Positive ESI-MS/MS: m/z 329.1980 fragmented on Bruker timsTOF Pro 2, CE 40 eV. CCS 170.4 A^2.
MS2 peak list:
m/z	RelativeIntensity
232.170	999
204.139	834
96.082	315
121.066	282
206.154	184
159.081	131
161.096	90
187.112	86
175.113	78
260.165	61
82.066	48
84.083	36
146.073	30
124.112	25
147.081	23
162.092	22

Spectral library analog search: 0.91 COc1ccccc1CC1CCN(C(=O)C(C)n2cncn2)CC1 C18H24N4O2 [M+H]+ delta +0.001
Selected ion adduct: [M+H]+
Which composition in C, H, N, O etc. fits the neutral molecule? C18H24N4O2
Product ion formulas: 232.170 C15H22NO+; 206.154 C13H20NO+; 204.139 C13H18NO+; 121.066 C8H9O+; 96.082 C6H10N+
What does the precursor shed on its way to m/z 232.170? C3H3N3O
Do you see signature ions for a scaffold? 121.066 = methoxybenzyl; 84.083 = tetrahydropyridinium (piperidine type)
Structure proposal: COc1ccc(CC2CCN(C(=O)C(C)n3cncn3)CC2)cc1
